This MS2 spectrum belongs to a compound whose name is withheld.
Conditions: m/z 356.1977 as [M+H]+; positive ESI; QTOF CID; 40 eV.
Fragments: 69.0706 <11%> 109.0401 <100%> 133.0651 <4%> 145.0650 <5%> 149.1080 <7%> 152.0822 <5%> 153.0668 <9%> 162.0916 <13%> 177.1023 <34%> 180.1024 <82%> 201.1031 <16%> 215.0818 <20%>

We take [M+H]+, so the intact neutral weighs 356.1977 - 1.0073 = 355.1904 Da.
Tolerance 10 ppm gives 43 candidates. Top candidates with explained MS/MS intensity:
C13H25N9OS +0.4 ppm, 100%
C20H25N3O3 +2.3 ppm, 100%
C15H26ClN7O +4.8 ppm, 95%
C14H26N7O2P +5.2 ppm, 93%
C13H22FN9O2 +6.7 ppm, 93%
Coverage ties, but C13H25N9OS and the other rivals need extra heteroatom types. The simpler C20H25N3O3 is right (+2.3 ppm; RDBE 10).
Consistent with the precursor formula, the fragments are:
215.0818 C12H11N2O2+, loss of C8H15NO
201.1031 C12H13N2O+, loss of C8H13NO2
180.1024 C10H14NO2+, loss of C10H12N2O
177.1023 C10H13N2O+, loss of C10H13NO2
162.0916 C10H12NO+, loss of C10H14N2O2
152.0822 C7H10N3O+, loss of C13H16O2
149.1080 C9H13N2+, loss of C11H13NO3
109.0401 C5H5N2O+, loss of C15H21NO2
69.0706 C5H9+, loss of C15H17N3O3
Assign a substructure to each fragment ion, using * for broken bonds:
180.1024 *N1CCOC(c2cccc(O)c2)C1
177.1023 *C(=O)c1cc(C)n(C(C)C2CC2)n1
162.0916 *c1cccc(C2CN(*)CCO2)c1
149.1080 *c1cc(C)n(C(C)C2CC2)n1
In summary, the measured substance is Cc1cc(C(=O)N2CCOC(c3cccc(O)c3)C2)nn1C(C)C1CC1, of composition C20H25N3O3.
Note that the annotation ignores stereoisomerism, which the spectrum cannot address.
